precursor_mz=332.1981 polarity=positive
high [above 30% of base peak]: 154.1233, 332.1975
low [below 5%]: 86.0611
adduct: [M+H]+
formula: C18H25N3O3
smiles: Cc1cc(NC(=O)C2COCCN2CC2CCC2)ccc1C(N)=O
instrument: Bruker timsTOF Pro 2
collision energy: 20 eV
ccs: 187.9
